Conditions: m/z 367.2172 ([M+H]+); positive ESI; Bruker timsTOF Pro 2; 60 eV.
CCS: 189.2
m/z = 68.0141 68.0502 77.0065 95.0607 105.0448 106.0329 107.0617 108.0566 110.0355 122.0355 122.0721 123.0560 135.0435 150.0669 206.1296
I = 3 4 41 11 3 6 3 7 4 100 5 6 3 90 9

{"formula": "C18H30N4O2S", "smiles": "CC(C)Cn1ncc(NC(=O)N2CCS(=O)C(C)(C)CC2)c1C1CC1", "name": "N-[5-cyclopropyl-1-(2-methylpropyl)-1H-pyrazol-4-yl]-7,7-dimethyl-1-oxo-1lambda4,4-thiazepane-4-carboxamide"}
